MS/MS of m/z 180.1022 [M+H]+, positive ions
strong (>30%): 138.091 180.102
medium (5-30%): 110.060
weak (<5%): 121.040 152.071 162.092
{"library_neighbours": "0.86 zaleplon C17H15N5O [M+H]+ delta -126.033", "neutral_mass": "179.0946", "formula": "C10H13NO2", "rdbe": "5", "class": "Benzenoids > Benzene and substituted derivatives > Anilides", "smiles": "CCOc1ccc(NC(C)=O)cc1", "name": "phenacetin", "instrument": "Orbitrap ID-X", "collision_energy": "NCE 20%"}
